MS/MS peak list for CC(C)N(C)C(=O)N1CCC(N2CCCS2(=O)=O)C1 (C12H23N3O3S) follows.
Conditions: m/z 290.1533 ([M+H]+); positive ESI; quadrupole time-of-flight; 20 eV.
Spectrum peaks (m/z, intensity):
290.154 / 100.0 C12H24N3O3S+ | 248.107 / 25.1 C9H18N3O3S+ | 217.065 / 57.1 C8H13N2O3S+ | 191.086 / 8.0 C7H15N2O2S+ | 189.034 / 3.2 C6H9N2O3S+ | 174.059 / 4.8 C7H12NO2S+ | 100.076 / 57.0 C5H10NO+
